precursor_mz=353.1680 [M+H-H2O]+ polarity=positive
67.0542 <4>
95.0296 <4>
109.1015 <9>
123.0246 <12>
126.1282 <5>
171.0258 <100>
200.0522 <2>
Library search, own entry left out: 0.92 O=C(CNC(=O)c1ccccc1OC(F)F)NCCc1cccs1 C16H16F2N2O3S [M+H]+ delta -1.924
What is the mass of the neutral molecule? 370.1704
Formula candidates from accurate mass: C20H28ClFO3 (+0.5 ppm), C18H24F2N2O4 (+2.4 ppm), C12H27ClN6O5 (-5.0 ppm); 74 CHNOPSFCl formulas within 10 ppm
Formula: C18H24F2N2O4
Main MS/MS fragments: 171.0258 C8H5F2O2+, 123.0246 C7H4FO+, 109.1015 C8H13+
Anyone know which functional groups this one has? amide; alcohol; benzene ring
Structural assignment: C1CCCCCC1(O)CNC(=O)CNC(=O)c1ccccc1OC(F)F
Instrument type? Bruker timsTOF Pro 2
CE: 40 eV
CCS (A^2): 182.5
